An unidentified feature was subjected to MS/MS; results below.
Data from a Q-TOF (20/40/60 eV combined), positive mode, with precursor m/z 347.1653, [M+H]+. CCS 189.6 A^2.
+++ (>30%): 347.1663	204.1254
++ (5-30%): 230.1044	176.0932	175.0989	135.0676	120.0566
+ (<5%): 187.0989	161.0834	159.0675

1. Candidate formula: C16H22N6OS
2. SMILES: CC1CC(NC(=O)N2CCC(Nc3ccc4nccn4n3)C2)CS1
